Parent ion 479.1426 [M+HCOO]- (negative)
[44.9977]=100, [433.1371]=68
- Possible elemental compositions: C16H22F3N6O3P (+0.2 ppm), C20H26N4O3S2 (-0.5 ppm), C22H25Cl2FN4 (+0.8 ppm), C17H30ClF3N2OS2 (+0.9 ppm), C18H31ClF3O2PS (+4.8 ppm); 115 CHNOPSFCl formulas within 5 ppm
- Write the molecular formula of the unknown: C20H26N4O3S2
- Which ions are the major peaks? 433.1371 C20H25N4O3S2-
- Annotated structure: O=C(NC1CCN(c2ccccn2)CC1)C1CCCCN1S(=O)(=O)c1cccs1
- Instrument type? Orbitrap ID-X
- Which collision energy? NCE 15
